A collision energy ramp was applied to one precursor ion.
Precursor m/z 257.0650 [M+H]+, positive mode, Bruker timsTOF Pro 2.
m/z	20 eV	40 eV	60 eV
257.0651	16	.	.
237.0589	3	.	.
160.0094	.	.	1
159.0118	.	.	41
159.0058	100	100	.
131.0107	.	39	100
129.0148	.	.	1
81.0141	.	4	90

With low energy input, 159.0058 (C7H2F3O+) is the prominent product ion; with high energy input, 131.0107 (C6H2F3+) is.
- Peak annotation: 159.0058 C7H2F3O+; 131.0107 C6H2F3+
- So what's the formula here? C10H7F3N4O
- Tentative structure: Cc1nc(NC(=O)c2c(F)ccc(F)c2F)n[nH]1
- Record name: 2,3,6-trifluoro-N-(5-methyl-1H-1,2,4-triazol-3-yl)benzamide
